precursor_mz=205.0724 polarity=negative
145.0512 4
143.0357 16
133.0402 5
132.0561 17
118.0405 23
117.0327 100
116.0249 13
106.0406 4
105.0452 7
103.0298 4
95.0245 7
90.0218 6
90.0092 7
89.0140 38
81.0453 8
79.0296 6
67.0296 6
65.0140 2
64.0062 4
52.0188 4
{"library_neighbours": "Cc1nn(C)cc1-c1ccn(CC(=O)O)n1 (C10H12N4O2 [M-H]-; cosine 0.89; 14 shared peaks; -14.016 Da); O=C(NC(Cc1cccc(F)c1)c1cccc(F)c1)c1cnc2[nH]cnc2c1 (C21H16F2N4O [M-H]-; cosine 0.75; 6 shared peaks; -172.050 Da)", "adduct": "[M-H]-", "candidate_formulas": "C9H18OS2 (-1.1 ppm), C8H14O6 (+3.1 ppm), C9H10N4O2 (-3.4 ppm)", "formula": "C9H10N4O2", "fragments": "118.0405 C6H4N3-, 117.0327 C6H3N3-, 89.0140 C5HN2-", "smiles": "O=C(O)Cn1ccc(-c2cnn(C)c2)n1", "instrument": "Orbitrap ID-X", "collision_energy": "NCE 60%"}
